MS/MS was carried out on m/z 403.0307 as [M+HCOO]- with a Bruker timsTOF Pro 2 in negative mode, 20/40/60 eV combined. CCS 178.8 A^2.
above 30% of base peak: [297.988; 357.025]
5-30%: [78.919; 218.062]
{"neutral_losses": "CH2O2 (formic acid from the adduct) to 357.025", "formula": "C14H16BrFN2O3", "smiles": "NC(=O)CC1(O)CCCN(C(=O)c2cc(F)cc(Br)c2)C1", "name": "2-[1-(3-bromo-5-fluorobenzoyl)-3-hydroxypiperidin-3-yl]acetamide"}
